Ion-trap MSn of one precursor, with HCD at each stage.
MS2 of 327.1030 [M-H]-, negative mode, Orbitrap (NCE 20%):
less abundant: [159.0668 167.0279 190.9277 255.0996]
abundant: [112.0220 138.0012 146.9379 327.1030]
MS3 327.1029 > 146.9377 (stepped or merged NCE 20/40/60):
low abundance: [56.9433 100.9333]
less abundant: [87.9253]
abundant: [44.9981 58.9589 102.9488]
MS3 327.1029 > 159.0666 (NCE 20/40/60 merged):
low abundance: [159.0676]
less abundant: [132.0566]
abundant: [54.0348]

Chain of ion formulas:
C15H15N6OS- -(C7H8N2OS)-> C8H7N4-
What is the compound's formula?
C15H16N6OS
Annotation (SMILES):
Cn1nc(-c2cnccn2)cc1CNC(=O)NCc1cccs1
